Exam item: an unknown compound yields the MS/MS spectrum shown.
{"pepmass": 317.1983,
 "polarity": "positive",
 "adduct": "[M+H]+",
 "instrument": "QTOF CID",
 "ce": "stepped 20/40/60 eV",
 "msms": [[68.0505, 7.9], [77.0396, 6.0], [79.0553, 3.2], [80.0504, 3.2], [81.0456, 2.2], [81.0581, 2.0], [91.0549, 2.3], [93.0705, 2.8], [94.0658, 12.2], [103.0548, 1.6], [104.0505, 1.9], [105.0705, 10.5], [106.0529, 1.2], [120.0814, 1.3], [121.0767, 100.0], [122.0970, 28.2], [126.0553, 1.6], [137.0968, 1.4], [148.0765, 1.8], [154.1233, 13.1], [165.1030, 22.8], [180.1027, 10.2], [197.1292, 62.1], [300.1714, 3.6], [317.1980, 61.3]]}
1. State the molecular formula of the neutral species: C17H24N4O2
2. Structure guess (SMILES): COC1C2CC3CN(C(=O)NC4CCCc5cn[nH]c54)C1C3C2
